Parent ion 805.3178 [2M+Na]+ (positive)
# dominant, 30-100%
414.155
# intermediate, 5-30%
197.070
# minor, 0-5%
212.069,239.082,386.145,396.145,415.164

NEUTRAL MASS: 391.1644
FORMULA: C21H21N5O3
SMILES: COc1ccc(-n2nnc(C(=O)N3Cc4ccccc4CC3C(N)=O)c2C)cc1
INSTRUMENT: Bruker timsTOF Pro 2
COLLISION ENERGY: 60 eV
CCS: 282.6
